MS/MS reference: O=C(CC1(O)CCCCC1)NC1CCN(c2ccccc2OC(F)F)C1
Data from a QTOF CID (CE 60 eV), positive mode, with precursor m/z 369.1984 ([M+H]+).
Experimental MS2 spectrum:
Mid-size peaks [5–30 %]: 81.0704 [C6H9+],93.0703 [C7H9+],117.0706,120.0452,122.0410,132.0456,133.0531,134.0606 [C8H8NO+],151.0440,152.0516,160.0767,161.0750,162.0925,170.0423 [C8H6F2NO+],170.0609,192.0826. Big peaks [> 30 %]: 95.0860 [C7H11+],144.0815,172.0769,212.0890 [C11H12F2NO+].
Ion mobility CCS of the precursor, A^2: 184.9
